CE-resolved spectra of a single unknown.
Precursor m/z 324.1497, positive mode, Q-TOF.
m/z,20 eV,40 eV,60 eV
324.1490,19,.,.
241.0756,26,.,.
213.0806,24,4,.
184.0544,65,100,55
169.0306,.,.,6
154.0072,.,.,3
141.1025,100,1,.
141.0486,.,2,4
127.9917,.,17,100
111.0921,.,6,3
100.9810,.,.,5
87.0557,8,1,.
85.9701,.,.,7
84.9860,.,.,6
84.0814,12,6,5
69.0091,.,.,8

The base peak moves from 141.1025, C7H13N2O+, at the lowest energy to 127.9917, C3H2N3OS+, at the highest.
Adduct: [M+H]+
Formula: C14H21N5O2S
Smiles: C1(=O)CN(C(=O)Nc2nnc(C(C)(C)C)s2)CN1CC1CC1
